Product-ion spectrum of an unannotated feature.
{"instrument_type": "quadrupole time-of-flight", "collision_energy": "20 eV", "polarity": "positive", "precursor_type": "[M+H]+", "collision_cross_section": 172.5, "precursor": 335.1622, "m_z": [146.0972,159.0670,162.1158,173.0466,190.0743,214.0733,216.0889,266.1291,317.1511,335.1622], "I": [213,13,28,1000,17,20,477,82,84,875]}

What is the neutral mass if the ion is [M+H]+? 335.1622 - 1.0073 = 334.1549 Da.
Within 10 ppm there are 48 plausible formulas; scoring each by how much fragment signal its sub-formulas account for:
C10H20ClFN10 +1.3 ppm, 90%
C15H19FN6O2 -1.3 ppm, 91%
C18H18N6O +2.1 ppm, 95%
C14H23FN2O6 +2.7 ppm, 87%
C15H22N6OS -8.0 ppm, 91%
Record: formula C18H18N6O; mass accuracy +2.1 ppm; RDBE 13; chosen by fragment support.
Peak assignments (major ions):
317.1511 C18H17N6+, loss of water (H2O)
266.1291 C16H16N3O+, loss of C2H3N3
216.0889 C10H10N5O+, loss of C8H9N
173.0466 C8H5N4O+, loss of C10H14N2
146.0972 C10H12N+, loss of C8H7N5O
Cleaved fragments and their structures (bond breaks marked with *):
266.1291 *c1ncccc1C(=O)N1CCN(C)c2ccccc2C1
173.0466 *C(=O)c1cccnc1-n1cncn1
146.0972 *CCN(C)c1ccccc1C*
Assigned: 1-methyl-4-[2-(1H-1,2,4-triazol-1-yl)pyridine-3-carbonyl]-2,3,4,5-tetrahydro-1H-1,4-benzodiazepine / C18H18N6O / c1ncn(-c2ncccc2C(=O)N2CCN(C)c3ccccc3C2)n1
